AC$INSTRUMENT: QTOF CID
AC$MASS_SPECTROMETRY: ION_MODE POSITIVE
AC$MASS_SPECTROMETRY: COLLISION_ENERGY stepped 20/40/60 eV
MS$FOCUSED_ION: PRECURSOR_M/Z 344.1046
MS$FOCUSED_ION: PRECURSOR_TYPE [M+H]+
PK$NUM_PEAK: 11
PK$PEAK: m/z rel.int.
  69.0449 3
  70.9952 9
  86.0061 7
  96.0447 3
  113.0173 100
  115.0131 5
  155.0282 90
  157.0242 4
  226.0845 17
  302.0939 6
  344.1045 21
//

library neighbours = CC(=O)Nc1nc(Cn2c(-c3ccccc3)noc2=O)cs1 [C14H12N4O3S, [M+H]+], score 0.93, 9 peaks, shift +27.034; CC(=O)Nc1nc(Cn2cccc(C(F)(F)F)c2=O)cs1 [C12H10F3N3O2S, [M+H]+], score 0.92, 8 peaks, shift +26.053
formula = C15H16F3N3OS
fragments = 302.0939 C13H15F3N3S+, 155.0282 C6H7N2OS+, 113.0173 C4H5N2S+, 86.0061 C3H4NS+
smiles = CC(=O)Nc1nc(CNc2ccccc2CCC(F)(F)F)cs1
